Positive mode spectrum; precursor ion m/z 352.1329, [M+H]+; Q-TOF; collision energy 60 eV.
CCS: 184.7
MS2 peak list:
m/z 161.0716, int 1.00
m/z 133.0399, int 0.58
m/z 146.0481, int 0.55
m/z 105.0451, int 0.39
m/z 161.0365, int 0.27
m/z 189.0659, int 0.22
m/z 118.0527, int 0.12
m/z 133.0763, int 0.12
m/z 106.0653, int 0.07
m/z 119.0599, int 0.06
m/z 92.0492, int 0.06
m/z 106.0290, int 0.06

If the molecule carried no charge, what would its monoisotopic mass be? 351.1253. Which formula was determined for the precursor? C16H22N3O4S+. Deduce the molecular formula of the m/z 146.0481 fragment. C8H6N2O+. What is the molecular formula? C16H21N3O4S. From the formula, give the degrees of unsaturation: 8. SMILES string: CCn1c(=O)[nH]c2ccc(C(=O)N3CC(C)S(=O)(=O)C(C)C3)cc21. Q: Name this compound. 4-(3-ethyl-2-oxo-2,3-dihydro-1H-1,3-benzodiazole-5-carbonyl)-2,6-dimethyl-1lambda6-thiomorpholine-1,1-dione.
